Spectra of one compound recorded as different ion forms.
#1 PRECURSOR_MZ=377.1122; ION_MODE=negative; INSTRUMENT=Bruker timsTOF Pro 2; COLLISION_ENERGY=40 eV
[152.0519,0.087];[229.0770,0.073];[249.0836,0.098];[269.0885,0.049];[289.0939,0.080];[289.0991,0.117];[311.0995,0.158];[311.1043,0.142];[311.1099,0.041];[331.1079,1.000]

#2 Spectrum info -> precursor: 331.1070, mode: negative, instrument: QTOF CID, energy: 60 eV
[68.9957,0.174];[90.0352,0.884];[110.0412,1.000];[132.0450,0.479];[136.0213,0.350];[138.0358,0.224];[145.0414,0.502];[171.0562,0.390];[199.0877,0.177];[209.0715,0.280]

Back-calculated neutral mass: 332.1140 from 377.1122 as [M+HCOO]-, 332.1143 from 331.1070 as [M-H]-.
formula: C15H16F4N2O2
fragments: from the [M+HCOO]- precursor, 331.1079 C15H15F4N2O2-, 311.0995 C15H14F3N2O2-, 152.0519 C8H7FNO-
smiles: C1C(C(F)(F)F)CCCN1C(=O)c1cc(NC(C)=O)ccc1F
